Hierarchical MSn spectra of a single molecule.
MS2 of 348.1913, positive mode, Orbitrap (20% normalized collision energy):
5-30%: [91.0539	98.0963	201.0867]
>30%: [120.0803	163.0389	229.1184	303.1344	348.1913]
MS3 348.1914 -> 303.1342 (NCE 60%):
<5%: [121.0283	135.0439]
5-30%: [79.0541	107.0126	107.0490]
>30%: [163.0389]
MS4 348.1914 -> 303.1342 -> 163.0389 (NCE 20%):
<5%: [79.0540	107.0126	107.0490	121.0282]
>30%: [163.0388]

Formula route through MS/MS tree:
C18H26N3O4+ -(C2H7N)-> C16H19N2O4+ -(C7H12N2O)-> C9H7O3+
1. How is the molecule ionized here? [M+H]+
2. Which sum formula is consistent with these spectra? C18H25N3O4
3. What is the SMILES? C(=O)(NCC1CCN(C(=O)N(C)C)CC1)c1cccc2c1OCCO2
